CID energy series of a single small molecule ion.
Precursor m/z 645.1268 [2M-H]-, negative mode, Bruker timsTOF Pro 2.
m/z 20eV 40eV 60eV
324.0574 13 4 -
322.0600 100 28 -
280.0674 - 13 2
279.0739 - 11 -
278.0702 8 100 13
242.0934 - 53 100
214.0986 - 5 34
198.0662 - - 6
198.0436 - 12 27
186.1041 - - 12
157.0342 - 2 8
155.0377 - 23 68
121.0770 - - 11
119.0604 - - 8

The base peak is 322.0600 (C14H13ClN3O4-) when the collision energy is low and 242.0934 (C13H12N3O2-) when it is high.
1. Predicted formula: C14H14ClN3O4
2. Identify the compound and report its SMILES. CC(C)c1ncc(Cl)c(C(=O)NCc2ccc(C(=O)O)o2)n1
